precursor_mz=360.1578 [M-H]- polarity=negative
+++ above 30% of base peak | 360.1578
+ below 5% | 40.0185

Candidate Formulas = C19H19N7O (-0.1 ppm), C18H29ClFNOS (+2.3 ppm), C24H21F2N (+2.4 ppm), C14H19F4N7 (+3.5 ppm); 31 CHNOPSFCl formulas within 5 ppm
Formula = C19H19N7O
Precursor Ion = C19H18N7O-
Groups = lactam, benzene ring, imidazole, pyrazole
Name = 1-(1H-1,3-BENZODIAZOL-2-YL)-4-(1-ETHYL-1H-PYRAZOL-4-YL)-3-METHYL-1H,4H,5H,6H,7H-PYRAZOLO[3,4-B]PYRIDIN-6-ONE
Smiles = CCn1cc(C2CC(=O)Nc3c2c(C)nn3-c2nc3ccccc3[nH]2)cn1
Instrument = Orbitrap ID-X
Collision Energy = 20% (normalized)
